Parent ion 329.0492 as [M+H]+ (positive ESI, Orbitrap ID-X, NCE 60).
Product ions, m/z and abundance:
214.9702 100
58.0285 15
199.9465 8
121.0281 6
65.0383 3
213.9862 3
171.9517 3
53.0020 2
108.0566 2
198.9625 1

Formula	C13H17BrN2O3
Smiles	COc1cc(CNC2CC2)cc(Br)c1OCC(N)=O
